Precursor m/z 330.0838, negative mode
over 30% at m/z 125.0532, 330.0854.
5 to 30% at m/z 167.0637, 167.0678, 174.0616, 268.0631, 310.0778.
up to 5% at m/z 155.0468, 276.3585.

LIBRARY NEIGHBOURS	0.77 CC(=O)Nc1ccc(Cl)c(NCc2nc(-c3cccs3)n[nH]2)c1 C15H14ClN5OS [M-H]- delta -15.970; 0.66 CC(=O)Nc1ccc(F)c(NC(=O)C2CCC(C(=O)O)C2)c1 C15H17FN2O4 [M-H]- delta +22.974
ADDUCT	[M-H]-
NEUTRAL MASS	331.0903
FORMULA	C15H14FN5OS
FRAGMENTS	310.0778 C15H12N5OS-; 167.0637 C8H8FN2O-; 125.0532 C6H6FN2-
NEUTRAL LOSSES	FH (hydrogen fluoride) to 310.0778
RDBE	11
SMILES	CC(=O)Nc1ccc(F)c(NCc2nc(-c3cccs3)n[nH]2)c1
INSTRUMENT	Bruker timsTOF Pro 2
COLLISION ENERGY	stepped 20/40/60 eV
CCS	186.7
